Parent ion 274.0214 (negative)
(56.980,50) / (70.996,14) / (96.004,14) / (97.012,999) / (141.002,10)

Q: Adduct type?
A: [M-H]-
Q: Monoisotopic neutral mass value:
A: 275.0286
Q: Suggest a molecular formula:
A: C10H13NO4S2
Q: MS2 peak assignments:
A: 97.012 C5H5S-
Q: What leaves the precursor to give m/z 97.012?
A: C5H7NO4S
Q: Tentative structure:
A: Cc1ccc(S(=O)(=O)N2CCCC2C(=O)O)s1
Q: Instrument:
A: Orbitrap ID-X
Q: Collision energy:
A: NCE 60%
